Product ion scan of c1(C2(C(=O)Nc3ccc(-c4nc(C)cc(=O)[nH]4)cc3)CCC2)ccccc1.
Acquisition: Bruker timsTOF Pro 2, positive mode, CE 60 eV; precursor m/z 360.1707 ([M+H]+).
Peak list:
S (> 30 %): [103.0552 [C8H7+]]
M (5–30 %): [84.0456 91.0554 [C7H7+] 119.0614 120.0462 [C7H6NO+] 131.0864 [C10H11+] 221.1085 249.1031]
CCS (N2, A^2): 198.3
